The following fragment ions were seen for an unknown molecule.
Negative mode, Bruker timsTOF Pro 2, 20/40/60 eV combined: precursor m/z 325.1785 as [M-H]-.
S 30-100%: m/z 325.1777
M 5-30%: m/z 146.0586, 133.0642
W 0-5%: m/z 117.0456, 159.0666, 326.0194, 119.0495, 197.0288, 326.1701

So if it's [M-H]-, the molecule itself is 325.1785 + 1.0073 = 326.1858 Da.
Mass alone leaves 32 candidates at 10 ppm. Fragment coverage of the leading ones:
C17H22N6O +0.8 ppm, 77%
C14H23FN6O2 -2.7 ppm, 77%
C15H27N4O2P -4.3 ppm, 77%
C16H26N2O5 +4.9 ppm, 77%
Coverage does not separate C17H22N6O from C16H26N2O5; the formula is C17H22N6O (+0.8 ppm, RDBE 10).
Working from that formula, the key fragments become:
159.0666 C8H7N4-, loss of C9H14N2O
117.0456 C7H5N2-, loss of C10H16N4O
Fragments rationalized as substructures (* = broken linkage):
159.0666 *CNc1[nH]nc(C2CC2)c1C#N
Solution: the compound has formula C17H22N6O and SMILES c1nn(CC)cc1C1OCCC1CNc1[nH]nc(C2CC2)c1C#N.
